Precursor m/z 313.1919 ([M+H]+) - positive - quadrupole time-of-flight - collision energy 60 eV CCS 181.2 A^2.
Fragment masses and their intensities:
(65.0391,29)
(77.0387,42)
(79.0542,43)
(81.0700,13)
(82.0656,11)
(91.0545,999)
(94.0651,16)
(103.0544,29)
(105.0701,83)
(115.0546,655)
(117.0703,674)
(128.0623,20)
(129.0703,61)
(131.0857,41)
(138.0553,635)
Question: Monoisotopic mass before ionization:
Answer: 312.1838
Question: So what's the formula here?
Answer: C19H24N2O2
Question: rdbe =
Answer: 9
Question: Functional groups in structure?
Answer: amide, benzene ring, piperidine
Question: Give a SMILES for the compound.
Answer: c1c(C(=O)N2CCC(c3ccccc3)CC2C)noc1C(C)C
